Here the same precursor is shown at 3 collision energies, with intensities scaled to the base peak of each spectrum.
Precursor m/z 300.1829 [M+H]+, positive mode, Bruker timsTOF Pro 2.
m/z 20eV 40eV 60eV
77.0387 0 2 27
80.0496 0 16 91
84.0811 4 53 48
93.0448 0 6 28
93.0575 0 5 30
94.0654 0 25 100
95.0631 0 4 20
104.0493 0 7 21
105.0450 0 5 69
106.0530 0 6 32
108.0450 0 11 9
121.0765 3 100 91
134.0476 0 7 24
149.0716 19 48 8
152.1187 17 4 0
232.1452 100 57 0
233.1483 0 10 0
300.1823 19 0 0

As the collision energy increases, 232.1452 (C13H18N3O+) gives way to 94.0654 (C6H8N+) as the dominant ion.
Which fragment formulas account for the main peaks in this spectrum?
232.1452 C13H18N3O+, 152.1187 C8H14N3+, 149.0716 C8H9N2O+, 121.0765 C7H9N2+, 108.0450 C6H6NO+, 106.0530 C6H6N2+, 105.0450 C6H5N2+, 104.0493 C7H6N+
Identify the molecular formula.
C16H21N5O
Identify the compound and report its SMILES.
Cn1cc(C2CC2C(=O)N2CCCC2Cn2cccn2)cn1
